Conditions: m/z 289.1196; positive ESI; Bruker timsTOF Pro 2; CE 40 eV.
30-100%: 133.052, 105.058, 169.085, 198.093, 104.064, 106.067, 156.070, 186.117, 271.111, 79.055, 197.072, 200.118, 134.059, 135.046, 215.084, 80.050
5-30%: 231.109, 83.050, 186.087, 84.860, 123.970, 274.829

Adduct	[M+H]+
Neutral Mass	288.1110
Formula	C15H16N2O4
Fragments	198.093 C13H12NO+; 106.067 C7H8N+; 105.058 C7H7N+
Smiles	Cc1ccc(C(=O)O)cc1NC(=O)C1(C#N)CCOCC1
